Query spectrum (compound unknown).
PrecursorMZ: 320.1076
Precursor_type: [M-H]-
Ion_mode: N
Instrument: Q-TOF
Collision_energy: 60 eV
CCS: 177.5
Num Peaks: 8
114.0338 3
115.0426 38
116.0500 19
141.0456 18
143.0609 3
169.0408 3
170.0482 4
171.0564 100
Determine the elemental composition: C15H19N3O3S. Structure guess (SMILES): CS(=O)(=O)N1CCCC1CNC(=O)c1ccc2[nH]ccc2c1.
